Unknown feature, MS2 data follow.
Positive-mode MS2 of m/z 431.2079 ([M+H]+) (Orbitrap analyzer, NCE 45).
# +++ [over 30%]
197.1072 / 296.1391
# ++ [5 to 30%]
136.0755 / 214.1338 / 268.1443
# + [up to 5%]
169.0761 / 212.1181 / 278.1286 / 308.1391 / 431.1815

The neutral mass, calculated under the [M+H]+ assumption, is 431.2079 - 1.0073 = 430.2006 Da.
We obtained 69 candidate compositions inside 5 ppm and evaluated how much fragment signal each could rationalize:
C25H26N4O3 +0.3 ppm, 100%
C15H24F2N10O3 +1.2 ppm, 100%
C18H26N10OS -1.3 ppm, 100%
C20H27ClN8O +2.3 ppm, 100%
C22H27FN4O4 -2.3 ppm, 100%
Parsimony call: C25H26N4O3 (+0.3 ppm, RDBE 15) beats C15H24F2N10O3, which covers the fragments equally but needs more heteroatom kinds.
Sub-formulas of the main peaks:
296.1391 C17H18N3O2+, loss of C8H9NO
268.1443 C16H18N3O+, loss of C9H9NO2
214.1338 C13H16N3+, loss of C12H11NO3
212.1181 C13H14N3+, loss of C12H13NO3
197.1072 C13H13N2+, loss of C12H14N2O3
136.0755 C8H10NO+, loss of C17H17N3O2
Annotation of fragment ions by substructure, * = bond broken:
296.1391 *C(=O)CC(*)C(=O)N1CCC(c2ccc3cccnc3n2)CC1
214.1338 *N1CCC(c2ccc3cccnc3n2)CC1
212.1181 *N1CCC(c2ccc3cccnc3n2)CC1
197.1072 *CCC(CC*)c1ccc2cccnc2n1
Output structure COc1cccc(N2CC(C(=O)N3CCC(c4ccc5cccnc5n4)CC3)CC2=O)c1, formula C25H26N4O3.
